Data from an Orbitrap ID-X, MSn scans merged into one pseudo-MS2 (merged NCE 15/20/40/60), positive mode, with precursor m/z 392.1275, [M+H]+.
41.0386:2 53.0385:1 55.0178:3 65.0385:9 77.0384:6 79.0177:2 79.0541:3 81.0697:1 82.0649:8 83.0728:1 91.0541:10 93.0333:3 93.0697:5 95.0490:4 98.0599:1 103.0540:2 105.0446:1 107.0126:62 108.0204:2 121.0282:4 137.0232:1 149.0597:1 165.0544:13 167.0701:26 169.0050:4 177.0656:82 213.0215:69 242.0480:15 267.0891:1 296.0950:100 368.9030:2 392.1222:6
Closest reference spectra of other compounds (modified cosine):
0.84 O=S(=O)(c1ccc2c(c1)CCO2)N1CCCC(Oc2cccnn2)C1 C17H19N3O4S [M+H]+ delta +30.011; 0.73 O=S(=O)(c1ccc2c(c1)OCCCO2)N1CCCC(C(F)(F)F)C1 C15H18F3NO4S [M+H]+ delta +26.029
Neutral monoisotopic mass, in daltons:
391.1202
MolecularFormula:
C18H21N3O5S
The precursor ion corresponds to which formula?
C18H22N3O5S+
Give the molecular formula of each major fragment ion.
296.0950 C14H18NO4S+, 242.0480 C10H12NO4S+, 213.0215 C9H9O4S+, 107.0126 C6H3O2+, 91.0541 C7H7+
Any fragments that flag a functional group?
77.0384 = phenyl
Total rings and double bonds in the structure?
10
Annotated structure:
O=S(=O)(c1ccc2c(c1)OCCCO2)N1CCCC(Oc2cnccn2)C1
